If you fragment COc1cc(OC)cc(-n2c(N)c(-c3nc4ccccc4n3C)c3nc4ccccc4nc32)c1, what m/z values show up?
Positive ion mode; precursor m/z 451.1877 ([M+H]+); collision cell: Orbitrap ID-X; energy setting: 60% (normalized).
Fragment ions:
Strong (>30%): 133.0756; 298.1085; 303.0867; 304.0950; 318.1107; 393.1460; 435.1555
Medium (5-30%): 261.0753; 284.0926; 421.1417; 436.1634; 451.1874
